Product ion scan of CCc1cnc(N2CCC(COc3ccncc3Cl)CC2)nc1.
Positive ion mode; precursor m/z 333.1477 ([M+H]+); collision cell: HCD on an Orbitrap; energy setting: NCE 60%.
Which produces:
strong (>30%): 136.0869 204.1496 150.1025
medium (5-30%): 176.1183 162.1025 124.0868 125.0708 130.0053 69.0697 148.0868 175.1104 174.1027 81.0698
weak (<5%): 190.1339 164.1183 79.0541
